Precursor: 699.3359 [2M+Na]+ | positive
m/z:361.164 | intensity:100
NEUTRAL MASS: 338.1743
FORMULA: C19H22N4O2
RDBE: 11
INSTRUMENT: Bruker timsTOF Pro 2
COLLISION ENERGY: stepped 20/40/60 eV
CCS: 282.2
